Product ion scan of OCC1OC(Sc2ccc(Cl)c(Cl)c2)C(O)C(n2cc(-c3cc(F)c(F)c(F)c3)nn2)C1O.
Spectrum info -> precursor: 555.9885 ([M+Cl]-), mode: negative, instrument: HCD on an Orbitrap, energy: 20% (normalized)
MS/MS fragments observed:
Ion m/z,Rel. Int.,Annotation
176.9334,100,C6H3Cl2S-
198.0279,8,
294.0482,10,
555.9854,9,
